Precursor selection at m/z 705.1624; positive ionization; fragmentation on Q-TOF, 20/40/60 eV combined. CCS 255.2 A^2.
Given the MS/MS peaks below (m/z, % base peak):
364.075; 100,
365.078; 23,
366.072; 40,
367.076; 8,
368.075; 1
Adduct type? [2M+Na]+. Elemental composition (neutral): C16H20ClNO3S. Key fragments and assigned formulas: 364.075 C16H20ClNNaO3S+.
